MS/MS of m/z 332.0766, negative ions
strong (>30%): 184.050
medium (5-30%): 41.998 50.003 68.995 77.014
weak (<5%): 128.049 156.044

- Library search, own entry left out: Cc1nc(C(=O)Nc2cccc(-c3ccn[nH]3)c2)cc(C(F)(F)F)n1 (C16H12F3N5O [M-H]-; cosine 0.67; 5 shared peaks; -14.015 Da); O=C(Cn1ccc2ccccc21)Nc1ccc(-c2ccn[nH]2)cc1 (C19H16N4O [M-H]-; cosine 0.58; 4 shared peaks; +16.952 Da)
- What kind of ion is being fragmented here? [M-H]-
- Empirical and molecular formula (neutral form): C15H10F3N5O
- Assign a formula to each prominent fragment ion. 41.998 CNO-
- Structural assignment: O=C(Nc1ccc(-c2ccn[nH]2)cc1)c1nccc(C(F)(F)F)n1
- MS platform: Orbitrap ID-X
- Which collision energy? NCE 60%
